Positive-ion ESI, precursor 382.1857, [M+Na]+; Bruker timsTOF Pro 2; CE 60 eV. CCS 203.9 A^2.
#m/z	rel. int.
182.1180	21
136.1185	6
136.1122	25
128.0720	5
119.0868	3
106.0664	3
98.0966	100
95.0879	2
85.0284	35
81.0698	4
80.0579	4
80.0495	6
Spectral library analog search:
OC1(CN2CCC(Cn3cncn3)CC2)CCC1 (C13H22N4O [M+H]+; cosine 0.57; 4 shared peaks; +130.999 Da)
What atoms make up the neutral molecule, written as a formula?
C18H25N5O3
Product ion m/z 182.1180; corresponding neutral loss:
C8H9N4NaO
Annotation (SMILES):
CCOC1CC1C(=O)N1CCCCCC1c1noc(-c2cnn(C)c2)n1
